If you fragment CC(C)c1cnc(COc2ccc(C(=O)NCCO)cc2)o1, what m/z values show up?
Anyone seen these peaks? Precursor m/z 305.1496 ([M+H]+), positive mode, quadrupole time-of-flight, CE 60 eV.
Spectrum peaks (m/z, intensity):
[65.0386,15],[67.0422,5],[68.0496,13],[69.0709,2],[77.0390,22],[79.0545,19],[80.0498,40],[81.0575,33],[82.0648,22],[84.0441,2],[92.0257,5],[92.0496,10],[93.0338,77],[94.0651,32],[96.0809,19],[106.0641,5],[110.0602,44],[120.0444,3],[121.0289,100],[124.0756,15]
Ion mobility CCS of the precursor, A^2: 183.4
